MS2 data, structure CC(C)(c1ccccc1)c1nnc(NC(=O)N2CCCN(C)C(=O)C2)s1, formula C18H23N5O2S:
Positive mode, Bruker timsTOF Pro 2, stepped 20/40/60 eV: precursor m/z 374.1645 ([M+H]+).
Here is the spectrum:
above 30% of base peak | 91.055	119.086 [C9H11+]	129.103 [C6H13N2O+]	246.070 [C12H12N3OS+]	374.165 [C18H24N5O2S+]
5-30% | 101.108 [C5H13N2+]	127.087 [C6H11N2O+]	127.992 [C3H2N3OS+]	155.082 [C7H11N2O2+]	248.067
below 5% | 70.066 [C4H8N+]	168.023 [C6H6N3OS+]
Collision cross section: 190.7
